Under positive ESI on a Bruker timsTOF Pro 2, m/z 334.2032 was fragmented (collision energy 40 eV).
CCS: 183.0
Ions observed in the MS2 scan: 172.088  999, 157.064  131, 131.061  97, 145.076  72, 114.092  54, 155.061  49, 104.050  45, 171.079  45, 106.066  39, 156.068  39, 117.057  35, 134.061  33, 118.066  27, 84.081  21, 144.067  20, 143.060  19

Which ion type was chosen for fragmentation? [M+H]+. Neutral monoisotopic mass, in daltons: 333.1953. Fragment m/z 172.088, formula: C10H10N3+. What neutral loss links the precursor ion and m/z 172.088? C10H14N2. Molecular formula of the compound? C20H23N5. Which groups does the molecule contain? primary amine; tertiary amine; benzene ring; pyridine; pyrrolidine; pyrazole. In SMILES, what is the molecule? Cn1cc(CN2CC(N)C(c3ccccc3)C2)c(-c2ccncc2)n1.
